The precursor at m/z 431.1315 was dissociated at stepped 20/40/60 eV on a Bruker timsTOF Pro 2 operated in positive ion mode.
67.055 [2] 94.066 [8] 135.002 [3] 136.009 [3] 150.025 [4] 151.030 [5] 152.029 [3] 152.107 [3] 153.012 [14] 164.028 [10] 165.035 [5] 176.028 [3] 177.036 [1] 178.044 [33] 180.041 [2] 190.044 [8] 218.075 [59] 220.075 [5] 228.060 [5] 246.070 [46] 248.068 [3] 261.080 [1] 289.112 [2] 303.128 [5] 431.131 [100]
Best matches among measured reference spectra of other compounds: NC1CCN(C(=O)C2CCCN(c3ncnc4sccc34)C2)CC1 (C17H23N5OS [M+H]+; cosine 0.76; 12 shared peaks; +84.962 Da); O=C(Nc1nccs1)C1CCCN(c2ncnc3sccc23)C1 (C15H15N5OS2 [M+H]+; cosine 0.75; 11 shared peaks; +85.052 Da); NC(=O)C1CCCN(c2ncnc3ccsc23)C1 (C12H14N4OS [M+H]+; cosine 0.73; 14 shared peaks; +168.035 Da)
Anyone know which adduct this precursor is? [M+H]+
Which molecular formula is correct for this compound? C21H23ClN4O2S
Elemental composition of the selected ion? C21H24ClN4O2S+
Identify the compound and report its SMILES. n1cnc2sccc2c1N1CCCC(C(=O)NCC(C)Oc2ccc(Cl)cc2)C1
